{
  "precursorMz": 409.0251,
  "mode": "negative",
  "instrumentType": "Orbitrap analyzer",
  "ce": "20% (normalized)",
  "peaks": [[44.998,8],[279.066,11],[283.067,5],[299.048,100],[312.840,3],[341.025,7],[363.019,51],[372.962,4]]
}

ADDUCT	[M+HCOO]-
FORMULA	C12H20Cl4N2O2
FRAGMENTS	363.019 C12H19Cl4N2O2-; 299.048 C11H18Cl3N2O-; 279.066 C11H17Cl2N2O2-
NEUTRAL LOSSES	CH2O2 (formic acid from the adduct) to 363.019
CLASS	Carboxylic acids and derivatives / Carboxylic acid derivatives
SMILES	O=C(NCCCCCCCCNC(=O)C(Cl)Cl)C(Cl)Cl
